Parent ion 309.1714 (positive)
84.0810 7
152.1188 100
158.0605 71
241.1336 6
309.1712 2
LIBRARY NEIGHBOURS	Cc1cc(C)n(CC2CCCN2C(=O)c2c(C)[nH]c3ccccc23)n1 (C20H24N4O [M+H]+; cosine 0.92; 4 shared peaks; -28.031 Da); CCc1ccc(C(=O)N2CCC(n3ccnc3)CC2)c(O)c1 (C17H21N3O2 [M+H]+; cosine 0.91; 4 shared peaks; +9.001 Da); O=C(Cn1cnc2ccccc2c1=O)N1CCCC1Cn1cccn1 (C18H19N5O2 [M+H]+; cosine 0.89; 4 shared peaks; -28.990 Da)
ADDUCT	[M+H]+
FORMULA	C18H20N4O
SMILES	Cc1[nH]c2ccccc2c1C(=O)N1CCCC1Cn1cccn1
INSTRUMENT	Bruker timsTOF Pro 2
COLLISION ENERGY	20 eV
CCS	173.8
